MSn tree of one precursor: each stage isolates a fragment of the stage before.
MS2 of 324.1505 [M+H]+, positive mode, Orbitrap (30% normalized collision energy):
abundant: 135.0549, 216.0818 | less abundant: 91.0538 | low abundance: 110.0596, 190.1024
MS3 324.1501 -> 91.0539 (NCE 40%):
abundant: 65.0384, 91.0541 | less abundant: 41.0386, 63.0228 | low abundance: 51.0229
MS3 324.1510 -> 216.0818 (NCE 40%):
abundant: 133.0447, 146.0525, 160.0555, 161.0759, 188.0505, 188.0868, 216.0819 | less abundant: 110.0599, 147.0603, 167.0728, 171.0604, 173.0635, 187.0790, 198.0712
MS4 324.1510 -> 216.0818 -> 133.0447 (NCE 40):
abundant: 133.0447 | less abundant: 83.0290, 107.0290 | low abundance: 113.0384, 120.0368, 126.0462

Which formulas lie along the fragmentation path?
C19H19FN3O+ -(C6H8N2)-> C13H11FNO+
Formula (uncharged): C19H18FN3O
Candidate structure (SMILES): CCn1cc(-c2ccc(F)cc2)cc1C(=O)NCc1ccccn1
Which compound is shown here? 1-ETHYL-4-(4-FLUOROPHENYL)-N-[(PYRIDIN-2-YL)METHYL]-1H-PYRROLE-2-CARBOXAMIDE
